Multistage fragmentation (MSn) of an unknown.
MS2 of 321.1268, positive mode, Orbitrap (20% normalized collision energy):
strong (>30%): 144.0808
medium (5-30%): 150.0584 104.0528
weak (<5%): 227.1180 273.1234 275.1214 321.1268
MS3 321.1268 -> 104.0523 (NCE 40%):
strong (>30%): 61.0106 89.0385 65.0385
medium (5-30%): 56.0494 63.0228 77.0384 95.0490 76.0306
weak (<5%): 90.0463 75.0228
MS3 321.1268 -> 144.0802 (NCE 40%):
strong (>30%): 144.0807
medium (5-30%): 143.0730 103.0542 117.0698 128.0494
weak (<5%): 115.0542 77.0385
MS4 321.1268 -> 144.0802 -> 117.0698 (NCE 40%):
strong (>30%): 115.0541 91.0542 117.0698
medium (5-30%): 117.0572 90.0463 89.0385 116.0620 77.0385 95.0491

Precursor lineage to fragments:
C16H21N2O3S+ -(C12H11NO3)-> C4H10NS+
C16H21N2O3S+ -(C6H11NO3S)-> C10H10N+ -(CHN)-> C9H9+
1. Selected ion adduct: [M+H]+
2. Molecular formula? C16H20N2O3S
3. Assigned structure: CSCCC(NC(=O)Cc1c(C)[nH]c2ccccc12)C(=O)O
